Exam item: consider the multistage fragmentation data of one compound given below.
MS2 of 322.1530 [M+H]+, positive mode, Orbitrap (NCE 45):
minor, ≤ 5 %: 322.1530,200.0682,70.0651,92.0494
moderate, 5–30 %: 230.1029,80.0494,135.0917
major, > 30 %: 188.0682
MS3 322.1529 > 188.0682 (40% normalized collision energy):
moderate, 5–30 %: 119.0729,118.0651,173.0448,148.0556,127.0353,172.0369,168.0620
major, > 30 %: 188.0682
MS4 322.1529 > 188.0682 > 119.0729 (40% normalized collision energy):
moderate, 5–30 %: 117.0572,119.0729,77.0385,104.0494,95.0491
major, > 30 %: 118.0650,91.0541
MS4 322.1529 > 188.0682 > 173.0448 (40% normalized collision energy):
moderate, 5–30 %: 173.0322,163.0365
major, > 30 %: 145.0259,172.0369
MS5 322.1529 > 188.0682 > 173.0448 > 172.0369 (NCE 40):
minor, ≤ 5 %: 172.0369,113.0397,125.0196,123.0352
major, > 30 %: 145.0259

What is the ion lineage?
C17H19F3N3+ -(C8H10N2)-> C9H9F3N+ -(CF3)-> C8H9N+
C17H19F3N3+ -(C8H10N2)-> C9H9F3N+ -(CH3)-> C8H6F3N+ -(H)-> C8H5F3N+
Empirical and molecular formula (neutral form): C17H18F3N3. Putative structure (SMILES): FC(F)(F)c1cccc(N2CCN(Cc3ccncc3)CC2)c1.
